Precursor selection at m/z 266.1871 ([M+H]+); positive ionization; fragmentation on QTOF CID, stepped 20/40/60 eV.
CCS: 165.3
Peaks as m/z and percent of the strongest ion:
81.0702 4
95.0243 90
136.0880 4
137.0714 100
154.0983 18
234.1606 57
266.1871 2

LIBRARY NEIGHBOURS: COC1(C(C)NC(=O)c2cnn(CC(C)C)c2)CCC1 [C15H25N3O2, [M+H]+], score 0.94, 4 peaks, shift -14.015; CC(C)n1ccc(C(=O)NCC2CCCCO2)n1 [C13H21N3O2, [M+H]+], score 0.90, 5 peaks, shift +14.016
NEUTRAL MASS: 265.1790
CANDIDATE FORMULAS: C11H24FN3O3 (-1.3 ppm), C14H23N3O2 (+3.0 ppm), C12H28NO3P (-3.2 ppm), C11H27N3O2S (-9.7 ppm); 8 CHNOPSFCl formulas within 10 ppm
FORMULA: C14H23N3O2
NEUTRAL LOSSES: CH4O (methanol) to 234.1606
SMILES: COC1(C(C)NC(=O)c2ccn(C(C)C)n2)CCC1
NAME: N-[1-(1-methoxycyclobutyl)ethyl]-1-(propan-2-yl)-1H-pyrazole-3-carboxamide
